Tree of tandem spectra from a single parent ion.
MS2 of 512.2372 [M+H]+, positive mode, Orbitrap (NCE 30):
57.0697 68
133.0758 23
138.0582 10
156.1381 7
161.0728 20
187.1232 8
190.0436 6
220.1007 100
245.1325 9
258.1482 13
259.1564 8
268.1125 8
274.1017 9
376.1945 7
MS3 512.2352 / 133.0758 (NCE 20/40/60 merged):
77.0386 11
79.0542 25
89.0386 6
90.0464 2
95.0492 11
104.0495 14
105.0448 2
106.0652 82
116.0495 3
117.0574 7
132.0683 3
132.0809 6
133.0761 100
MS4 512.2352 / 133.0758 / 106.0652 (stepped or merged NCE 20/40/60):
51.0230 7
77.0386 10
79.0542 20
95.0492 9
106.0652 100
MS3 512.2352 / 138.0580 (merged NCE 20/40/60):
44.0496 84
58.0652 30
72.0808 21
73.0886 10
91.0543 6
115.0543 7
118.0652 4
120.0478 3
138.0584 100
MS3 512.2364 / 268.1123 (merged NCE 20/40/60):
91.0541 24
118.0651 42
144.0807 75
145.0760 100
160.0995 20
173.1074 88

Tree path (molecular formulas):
C23H38N5O4S2+, minus C19H26N4O2S gives C4H12NO2S+
1. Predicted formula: C23H37N5O4S2
2. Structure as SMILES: CCNCCS(=O)(=O)NCC1(c2ccccc2)SC(NC(=O)C(C)(C)C)=NN1C(=O)C(C)(C)C
3. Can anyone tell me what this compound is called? Litronesib
